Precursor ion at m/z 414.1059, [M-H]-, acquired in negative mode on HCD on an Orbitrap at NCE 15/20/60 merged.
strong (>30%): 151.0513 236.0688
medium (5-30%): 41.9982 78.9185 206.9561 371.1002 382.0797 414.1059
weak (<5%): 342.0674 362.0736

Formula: C21H16F3N3O3
Smiles: COc1ccncc1C(=O)NC(=O)Nc1ccc(-c2ccccc2)c(C(F)(F)F)c1
Name: S1P1 Agonist III
